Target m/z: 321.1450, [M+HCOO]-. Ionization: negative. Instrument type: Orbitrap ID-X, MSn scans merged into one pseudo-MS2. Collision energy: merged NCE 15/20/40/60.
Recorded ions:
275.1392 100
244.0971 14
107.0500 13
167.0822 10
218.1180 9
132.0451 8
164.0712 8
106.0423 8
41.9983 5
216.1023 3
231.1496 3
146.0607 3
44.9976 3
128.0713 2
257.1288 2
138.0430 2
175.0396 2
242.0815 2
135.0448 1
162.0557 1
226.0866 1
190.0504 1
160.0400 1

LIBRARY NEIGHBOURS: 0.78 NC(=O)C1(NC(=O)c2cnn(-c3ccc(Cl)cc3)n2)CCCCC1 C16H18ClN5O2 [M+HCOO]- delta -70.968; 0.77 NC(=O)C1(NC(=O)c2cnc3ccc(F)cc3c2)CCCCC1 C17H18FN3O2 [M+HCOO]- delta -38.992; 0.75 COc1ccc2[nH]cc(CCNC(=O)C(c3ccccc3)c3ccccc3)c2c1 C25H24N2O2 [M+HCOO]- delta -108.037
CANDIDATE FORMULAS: C10H21ClN6O (+0.9 ppm), C9H21N6O2P (+1.6 ppm), C15H20N2O3 (-2.2 ppm), C8H20N8OS (-4.6 ppm); 8 CHNOPSFCl formulas within 5 ppm
FORMULA: C15H20N2O3
FRAGMENTS: 275.1392 C15H19N2O3-; 244.0971 C14H14NO3-; 218.1180 C13H16NO2-; 167.0822 C8H11N2O2-; 107.0500 C7H7O-
SMILES: CNC(=O)C1CCCCN1C(=O)c1ccc(C)c(O)c1
NAME: 1-(3-hydroxy-4-methylbenzoyl)-N-methylpiperidine-2-carboxamide
